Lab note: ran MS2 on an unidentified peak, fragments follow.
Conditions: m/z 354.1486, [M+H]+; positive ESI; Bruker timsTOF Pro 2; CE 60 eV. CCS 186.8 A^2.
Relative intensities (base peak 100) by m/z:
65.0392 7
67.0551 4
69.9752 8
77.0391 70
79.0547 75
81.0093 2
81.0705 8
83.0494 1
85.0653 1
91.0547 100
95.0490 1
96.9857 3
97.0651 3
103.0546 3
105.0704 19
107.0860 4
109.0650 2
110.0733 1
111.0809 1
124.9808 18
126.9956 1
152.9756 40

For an [M+H]+ ion, the uncharged species has mass 354.1486 - 1.0073 = 353.1413 Da.
Mass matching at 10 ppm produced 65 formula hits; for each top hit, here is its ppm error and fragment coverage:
C16H23N3O4S +1.1 ppm, 100%
C14H25FNO6P +2.8 ppm, 97%
C14H28NO5PS -3.6 ppm, 89%
C18H24ClNO4 +5.5 ppm, 98%
C17H24NO5P +6.0 ppm, 98%
NOTE: C16H23N3O4S and C18H24ClNO4 tie on coverage -> reporting C16H23N3O4S (+1.1 ppm, RDBE 7)
Interpretation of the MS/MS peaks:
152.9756 C5HN2O2S+, loss of C11H23NO2
124.9808 C4HN2OS+, loss of C12H23NO3
105.0704 C8H9+, loss of C8H15N3O4S
91.0547 C7H7+, loss of C9H17N3O4S
81.0705 C6H9+, loss of C10H15N3O4S
79.0547 C6H7+, loss of C10H17N3O4S
77.0391 C6H5+, loss of C10H19N3O4S
67.0551 C5H7+, loss of C11H17N3O4S
65.0392 C5H5+, loss of C11H19N3O4S
Spectrum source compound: CCOC(=O)Nc1scnc1C(=O)NC1C(C)C(OC)C12CCC2, C16H23N3O4S.
